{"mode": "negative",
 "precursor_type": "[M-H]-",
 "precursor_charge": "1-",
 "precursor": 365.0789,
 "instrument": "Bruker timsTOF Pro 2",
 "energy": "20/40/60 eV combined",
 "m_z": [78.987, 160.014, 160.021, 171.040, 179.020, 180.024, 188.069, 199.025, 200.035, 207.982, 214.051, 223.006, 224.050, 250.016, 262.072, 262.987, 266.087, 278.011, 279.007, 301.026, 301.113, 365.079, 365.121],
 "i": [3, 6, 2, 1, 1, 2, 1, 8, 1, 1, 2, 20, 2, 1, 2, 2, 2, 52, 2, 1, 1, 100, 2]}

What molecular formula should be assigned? C14H17F3N2O4S. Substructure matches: sulfone, urea, benzene ring, morpholine, trifluoromethyl. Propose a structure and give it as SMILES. CS(=O)(=O)c1cc(CNC(=O)N2CCOCC2)cc(C(F)(F)F)c1.
